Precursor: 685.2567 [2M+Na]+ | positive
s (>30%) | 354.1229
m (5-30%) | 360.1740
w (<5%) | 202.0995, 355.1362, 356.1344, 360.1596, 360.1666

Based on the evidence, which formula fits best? C17H18FN3O3. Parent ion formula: C34H36F2N6NaO6+. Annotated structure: Cn1ncc(C(=O)O)c1C(=O)N1CC(F)C(Cc2ccccc2)C1. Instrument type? Bruker timsTOF Pro 2. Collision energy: 20/40/60 eV combined. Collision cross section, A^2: 257.7.
